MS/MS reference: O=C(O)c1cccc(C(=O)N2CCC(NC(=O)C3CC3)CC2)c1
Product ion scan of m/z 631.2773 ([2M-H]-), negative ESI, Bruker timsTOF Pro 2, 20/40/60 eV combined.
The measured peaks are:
[<315.135, 1000> (C17H19N2O4-) | <271.145, 232> (C16H19N2O2-) | <631.276, 34> | <138.093, 29> (C8H12NO-) | <120.046, 22> (C7H6NO-)]
CCS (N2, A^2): 258.3
